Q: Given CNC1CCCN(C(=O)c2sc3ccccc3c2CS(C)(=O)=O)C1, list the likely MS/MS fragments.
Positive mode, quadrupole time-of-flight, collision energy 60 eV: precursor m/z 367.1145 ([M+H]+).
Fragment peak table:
84.082|7 (C5H10N+); 91.055|9; 98.097|4 (C6H12N+); 102.047|3; 103.055|3; 111.056|4 (C5H7N2O+); 111.092|4 (C6H11N2+); 135.027|30 (C8H7S+);
146.019|21 (C9H6S+); 147.027|78 (C9H7S+); 161.006|15 (C9H5OS+); 163.022|7 (C9H7OS+); 174.014|7 (C10H6OS+); 175.022|100 (C10H7OS+); 191.017|82; 202.032|8 (C11H8NOS+)
CCS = 177.4
